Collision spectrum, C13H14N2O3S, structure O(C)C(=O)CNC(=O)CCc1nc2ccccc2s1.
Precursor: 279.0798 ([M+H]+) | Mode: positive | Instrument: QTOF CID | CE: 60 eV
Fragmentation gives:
|| m/z (Th) || RA || annotation ||
|| 104.050 || 170 ||  ||
|| 108.004 || 75 ||  ||
|| 109.012 || 1000 ||  ||
|| 121.011 || 75 ||  ||
|| 136.022 || 119 || C7H6NS+ ||
|| 148.022 || 778 || C8H6NS+ ||
|| 162.038 || 532 || C9H8NS+ ||
CCS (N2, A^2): 162.2
